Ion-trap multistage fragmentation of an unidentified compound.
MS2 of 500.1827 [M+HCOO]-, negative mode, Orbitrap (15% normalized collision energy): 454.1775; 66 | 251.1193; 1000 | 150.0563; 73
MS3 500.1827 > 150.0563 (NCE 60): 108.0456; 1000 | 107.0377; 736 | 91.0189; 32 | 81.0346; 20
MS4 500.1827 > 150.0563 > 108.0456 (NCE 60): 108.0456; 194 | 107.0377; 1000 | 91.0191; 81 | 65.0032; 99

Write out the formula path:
C28H26N3O6- -(C20H18N2O4)-> C8H8NO2- -(C2H2O)-> C6H6NO-
Top-ranked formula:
C27H25N3O4
Write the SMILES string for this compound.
C1CC(C(=O)Nc2ccccc2)N(C(=O)C2CN(C(C)=O)c3ccccc3O2)c2ccccc21
Which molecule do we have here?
1-(4-acetyl-3,4-dihydro-2H-1,4-benzoxazine-2-carbonyl)-N-phenyl-1,2,3,4-tetrahydroquinoline-2-carboxamide
